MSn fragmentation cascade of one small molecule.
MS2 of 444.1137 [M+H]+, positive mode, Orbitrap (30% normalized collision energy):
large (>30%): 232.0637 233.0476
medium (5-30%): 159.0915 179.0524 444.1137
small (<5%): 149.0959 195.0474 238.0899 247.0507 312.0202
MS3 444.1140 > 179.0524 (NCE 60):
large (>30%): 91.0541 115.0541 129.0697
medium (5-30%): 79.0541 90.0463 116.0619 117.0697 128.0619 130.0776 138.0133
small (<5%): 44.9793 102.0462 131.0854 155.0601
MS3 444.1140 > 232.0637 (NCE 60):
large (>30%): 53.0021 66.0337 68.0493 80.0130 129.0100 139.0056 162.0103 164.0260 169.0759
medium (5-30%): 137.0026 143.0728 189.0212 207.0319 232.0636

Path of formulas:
C22H23ClN3O3S+ -(C12H12ClN3O2)-> C10H11OS+
C22H23ClN3O3S+ -(C10H12O3S)-> C12H11ClN3+
formula: C22H22ClN3O3S
smiles: O=c1ccc(-c2ccc(Cl)cc2)nn1CCNS(=O)(=O)c1ccc2c(c1)CCCC2
